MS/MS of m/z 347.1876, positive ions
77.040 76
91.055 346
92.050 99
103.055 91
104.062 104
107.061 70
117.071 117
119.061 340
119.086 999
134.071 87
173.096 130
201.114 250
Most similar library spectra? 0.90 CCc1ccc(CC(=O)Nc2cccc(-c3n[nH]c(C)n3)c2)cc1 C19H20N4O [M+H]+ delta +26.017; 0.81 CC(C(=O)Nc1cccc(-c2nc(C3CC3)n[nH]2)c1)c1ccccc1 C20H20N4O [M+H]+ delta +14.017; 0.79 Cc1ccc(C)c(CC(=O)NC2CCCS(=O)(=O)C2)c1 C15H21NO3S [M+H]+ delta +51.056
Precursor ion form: [M+H]+
Anyone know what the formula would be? C21H22N4O
Q: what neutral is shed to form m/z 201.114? C10H10O
Calc. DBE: 13
Structure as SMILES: Cc1ccc(C)c(CC(=O)Nc2cccc(-c3nc(C4CC4)n[nH]3)c2)c1
Which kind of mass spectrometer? Bruker timsTOF Pro 2
Energy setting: 60 eV
Collision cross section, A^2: 195.6
